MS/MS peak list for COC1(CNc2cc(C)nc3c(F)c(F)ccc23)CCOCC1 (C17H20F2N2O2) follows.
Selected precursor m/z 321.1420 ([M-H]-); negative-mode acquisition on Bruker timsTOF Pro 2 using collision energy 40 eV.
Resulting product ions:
strong (>30%): 193.059 [C10H7F2N2-] 259.106 [C15H13F2N2-]
medium (5-30%): 178.048 [C10H6F2N-] 192.054 243.075 [C14H9F2N2-] 244.082 [C14H10F2N2-] 271.107 [C16H13F2N2-] 289.117 [C16H15F2N2O-]
weak (<5%): 204.050 [C11H6F2N2-] 205.058 [C11H7F2N2-] 230.079 [C14H10F2N-] 232.095 [C14H12F2N-]
